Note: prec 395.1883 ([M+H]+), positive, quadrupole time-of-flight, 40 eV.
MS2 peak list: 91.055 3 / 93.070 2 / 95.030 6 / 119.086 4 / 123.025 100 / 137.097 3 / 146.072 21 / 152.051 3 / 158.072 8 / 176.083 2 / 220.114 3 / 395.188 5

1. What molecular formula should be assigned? C22H23FN4O2
2. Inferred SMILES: c1ccc(C(=O)N2CCC(C3OCCC3Nc3ncccc3C#N)CC2)c(F)c1
